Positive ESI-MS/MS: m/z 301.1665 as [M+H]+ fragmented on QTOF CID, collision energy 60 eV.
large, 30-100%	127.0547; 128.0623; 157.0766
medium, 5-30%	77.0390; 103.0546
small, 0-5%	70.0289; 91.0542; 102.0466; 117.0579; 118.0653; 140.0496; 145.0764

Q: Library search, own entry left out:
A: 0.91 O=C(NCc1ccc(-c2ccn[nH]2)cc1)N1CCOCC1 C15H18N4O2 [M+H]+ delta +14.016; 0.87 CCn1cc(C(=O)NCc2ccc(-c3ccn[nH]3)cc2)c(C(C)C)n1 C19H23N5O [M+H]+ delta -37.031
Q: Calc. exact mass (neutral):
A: 300.1586
Q: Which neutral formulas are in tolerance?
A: C16H20N4O2 (+2.0 ppm), C12H25FO7 (+2.6 ppm), C15H25ClN2O2 (-4.1 ppm), C8H24N6O4S (+4.2 ppm), C13H26F2O3S (+7.2 ppm); 25 CHNOPSFCl formulas within 10 ppm
Q: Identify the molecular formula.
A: C16H20N4O2
Q: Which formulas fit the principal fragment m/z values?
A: 157.0766 C10H9N2+, 145.0764 C9H9N2+, 118.0653 C8H8N+, 77.0390 C6H5+
Q: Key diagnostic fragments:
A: 91.0542 = benzyl/tropylium, 77.0390 = phenyl
Q: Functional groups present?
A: urea; benzene ring; morpholine; pyrazole
Q: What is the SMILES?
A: CC1CN(C(=O)NCc2ccc(-c3ccn[nH]3)cc2)CCO1
